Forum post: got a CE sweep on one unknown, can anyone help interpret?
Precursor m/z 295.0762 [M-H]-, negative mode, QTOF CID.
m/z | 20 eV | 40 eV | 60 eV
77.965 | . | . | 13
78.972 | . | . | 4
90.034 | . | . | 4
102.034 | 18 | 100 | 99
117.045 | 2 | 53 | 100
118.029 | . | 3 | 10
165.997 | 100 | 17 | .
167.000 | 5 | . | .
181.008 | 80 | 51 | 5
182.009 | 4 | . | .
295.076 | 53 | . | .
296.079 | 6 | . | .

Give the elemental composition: C13H16N2O4S. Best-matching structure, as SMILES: CC(C)CC(NS(=O)(=O)c1cccc(C#N)c1)C(=O)O.
